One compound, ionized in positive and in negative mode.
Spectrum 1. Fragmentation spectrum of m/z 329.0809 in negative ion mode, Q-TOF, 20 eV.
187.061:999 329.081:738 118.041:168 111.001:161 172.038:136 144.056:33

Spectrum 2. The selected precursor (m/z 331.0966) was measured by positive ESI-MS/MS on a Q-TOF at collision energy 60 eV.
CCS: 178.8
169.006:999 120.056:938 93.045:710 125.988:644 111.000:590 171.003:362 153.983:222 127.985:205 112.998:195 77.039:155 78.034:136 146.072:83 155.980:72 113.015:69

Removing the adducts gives 330.0882 from 329.0809 as [M-H]-; 330.0893 from 331.0966 as [M+H]+.
- MolecularFormula: C16H15ClN4O2
- Give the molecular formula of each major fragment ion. from the [M-H]- precursor, 187.061 C9H7N4O-; 144.056 C8H6N3-; 118.041 C6H4N3-; 111.001 C6H4Cl-
- Write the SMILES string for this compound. COc1ccc(Cl)cc1C(=O)NC(C)c1nnc2ccccn12
- Proposed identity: 5-chloro-2-methoxy-N-(1-{[1,2,4]triazolo[4,3-a]pyridin-3-yl}ethyl)benzamide
